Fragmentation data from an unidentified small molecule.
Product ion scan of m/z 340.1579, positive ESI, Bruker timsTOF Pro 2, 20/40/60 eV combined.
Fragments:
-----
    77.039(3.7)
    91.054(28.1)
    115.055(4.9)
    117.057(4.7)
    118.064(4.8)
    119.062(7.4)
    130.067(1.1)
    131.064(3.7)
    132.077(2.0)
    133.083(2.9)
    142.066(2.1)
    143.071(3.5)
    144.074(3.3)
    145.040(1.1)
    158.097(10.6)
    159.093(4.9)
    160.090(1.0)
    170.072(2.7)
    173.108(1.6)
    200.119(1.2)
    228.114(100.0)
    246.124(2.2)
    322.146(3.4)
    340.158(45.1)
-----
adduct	[M+H]+
precursor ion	C18H19FN5O+
fragments	322.146 C18H17FN5+; 228.114 C13H14N3O+; 91.054 C7H7+; 77.039 C6H5+
formula	C18H18FN5O
groups	amide, benzene ring, pyridine, aryl fluoride
smiles	Cc1nc(C(=O)Nc2ccc(F)nc2)nn1-c1ccccc1C(C)C
